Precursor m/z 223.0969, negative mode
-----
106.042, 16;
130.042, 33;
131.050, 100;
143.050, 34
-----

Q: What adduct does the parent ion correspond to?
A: [M-H]-
Q: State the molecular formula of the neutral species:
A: C12H16O4
Q: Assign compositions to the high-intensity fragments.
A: 143.050 C10H7O-; 131.050 C9H7O-; 130.042 C9H6O-
Q: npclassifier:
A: Polyketides > Aromatic polyketides
Q: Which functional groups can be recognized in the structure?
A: phenol; alcohol; benzene ring
Q: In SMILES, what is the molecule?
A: Oc1cccc(C=CC(O)C(C)O)c1CO
Q: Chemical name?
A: Sordariol
Q: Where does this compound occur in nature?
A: Sordaria macrospora
Q: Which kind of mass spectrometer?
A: Orbitrap ID-X
Q: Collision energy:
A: NCE 60
